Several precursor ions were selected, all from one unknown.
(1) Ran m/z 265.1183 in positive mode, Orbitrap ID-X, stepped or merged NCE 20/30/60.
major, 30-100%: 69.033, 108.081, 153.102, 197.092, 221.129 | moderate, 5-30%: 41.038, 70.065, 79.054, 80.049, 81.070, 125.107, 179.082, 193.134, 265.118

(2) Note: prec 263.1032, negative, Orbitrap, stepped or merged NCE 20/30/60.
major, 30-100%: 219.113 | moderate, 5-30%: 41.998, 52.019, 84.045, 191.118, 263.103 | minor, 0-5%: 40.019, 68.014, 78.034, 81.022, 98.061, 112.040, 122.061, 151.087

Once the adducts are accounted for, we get 264.1110 from 265.1183 as [M+H]+; 264.1105 from 263.1032 as [M-H]-.
{"formula": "C13H16N2O4", "fragments": "from the [M-H]- precursor, 219.113 C12H15N2O2-, 191.118 C11H15N2O-, 84.045 C4H6NO-, 52.019 C3H2N-, 41.998 CNO-", "smiles": "O=C(O)c1ncoc1C1CCCN(C(=O)C2CC2)C1"}
